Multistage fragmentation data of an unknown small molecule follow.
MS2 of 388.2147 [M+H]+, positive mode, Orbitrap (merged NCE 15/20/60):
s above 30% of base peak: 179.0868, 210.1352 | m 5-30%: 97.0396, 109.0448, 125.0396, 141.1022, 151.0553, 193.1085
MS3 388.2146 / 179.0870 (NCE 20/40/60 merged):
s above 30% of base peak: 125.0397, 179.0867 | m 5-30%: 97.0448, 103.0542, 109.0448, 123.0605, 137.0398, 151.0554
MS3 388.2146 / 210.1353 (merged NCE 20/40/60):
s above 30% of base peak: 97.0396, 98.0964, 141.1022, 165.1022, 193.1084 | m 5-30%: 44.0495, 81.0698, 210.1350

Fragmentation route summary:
C20H27FN5O2+, minus C9H15N5O gives C11H12FO+
C20H27FN5O2+, minus C11H11FO gives C9H16N5O+
FORMULA	C20H26FN5O2
SMILES	CC1(C)CC(NC(=O)N2CCC(Cn3ccnn3)CC2)c2ccc(F)cc2O1
